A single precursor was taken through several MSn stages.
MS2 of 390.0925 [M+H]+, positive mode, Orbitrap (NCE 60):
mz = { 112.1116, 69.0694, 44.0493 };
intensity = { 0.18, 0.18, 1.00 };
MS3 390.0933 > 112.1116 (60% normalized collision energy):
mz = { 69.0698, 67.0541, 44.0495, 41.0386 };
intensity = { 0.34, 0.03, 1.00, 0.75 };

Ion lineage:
C16H25INO2+ -(C9H11IO2)-> C7H14N+
- Elemental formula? C16H24INO2
- In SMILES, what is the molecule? Cc1ccc(OCCOCCNC2CCCC2)c(I)c1
